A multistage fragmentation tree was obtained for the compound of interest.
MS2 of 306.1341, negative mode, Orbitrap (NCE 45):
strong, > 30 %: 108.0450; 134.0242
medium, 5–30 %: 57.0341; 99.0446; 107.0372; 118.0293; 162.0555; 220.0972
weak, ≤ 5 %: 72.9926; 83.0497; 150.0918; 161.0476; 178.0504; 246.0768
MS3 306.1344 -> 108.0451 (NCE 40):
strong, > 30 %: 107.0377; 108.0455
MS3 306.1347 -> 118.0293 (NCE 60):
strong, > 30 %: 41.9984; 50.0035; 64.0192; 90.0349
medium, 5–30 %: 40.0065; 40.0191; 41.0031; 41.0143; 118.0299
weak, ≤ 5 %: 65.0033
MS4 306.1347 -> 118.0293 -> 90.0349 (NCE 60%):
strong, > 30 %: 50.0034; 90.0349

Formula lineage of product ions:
C16H20NO5- -(C10H14O4)-> C6H6NO-
C16H20NO5- -(C9H16O4)-> C7H4NO- -(CO)-> C6H4N-
1. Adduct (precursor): [M-H]-
2. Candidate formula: C16H21NO5
3. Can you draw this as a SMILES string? CCCOc1ccccc1NC(=O)C1CC(C)C(C(=O)O)O1
